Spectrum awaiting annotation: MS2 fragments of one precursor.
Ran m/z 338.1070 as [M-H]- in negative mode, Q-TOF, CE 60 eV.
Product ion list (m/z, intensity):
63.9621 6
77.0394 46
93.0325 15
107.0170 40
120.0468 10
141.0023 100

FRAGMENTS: 141.0023 C6H5O2S-; 107.0170 C3H7O2S-; 77.0394 C6H5-
FORMULA: C16H21NO5S
SMILES: CC(C)S(=O)(=O)c1ccccc1C(=O)N1CCC(C)(C(=O)O)C1
NAME: 3-methyl-1-[2-(propane-2-sulfonyl)benzoyl]pyrrolidine-3-carboxylic acid
